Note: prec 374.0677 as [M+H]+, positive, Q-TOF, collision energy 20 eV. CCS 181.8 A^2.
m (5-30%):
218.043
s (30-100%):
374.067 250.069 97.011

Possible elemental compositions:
C10H10F2N9O3P (-2.2 ppm), C16H14F3NO4S (+2.3 ppm), C11H18ClF5NO3P (-7.7 ppm), C13H14F2N5O2PS (+8.1 ppm); 144 CHNOPSFCl formulas within 10 ppm
Which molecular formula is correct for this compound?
C16H14F3NO4S
What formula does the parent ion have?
C16H15F3NO4S+
Identify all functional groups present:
ester; amide; methoxy; benzene ring; thiophene; trifluoromethyl
What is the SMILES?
FC(F)(F)COc1cc(C(=O)OC)ccc1NC(=O)Cc1ccsc1
Putative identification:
methyl 4-[2-(thiophen-3-yl)acetamido]-3-(2,2,2-trifluoroethoxy)benzoate
